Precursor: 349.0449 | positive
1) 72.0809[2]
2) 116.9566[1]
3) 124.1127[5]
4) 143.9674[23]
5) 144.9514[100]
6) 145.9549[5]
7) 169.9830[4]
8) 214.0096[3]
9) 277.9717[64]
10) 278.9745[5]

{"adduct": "[M+H]+", "formula": "C13H17ClN2O3S2", "smiles": "O=C(NC1CS(=O)(=O)CC1N1CCCC1)c1ccc(Cl)s1", "instrument": "Bruker timsTOF Pro 2", "collision_energy": "40 eV", "ccs": "179.5"}
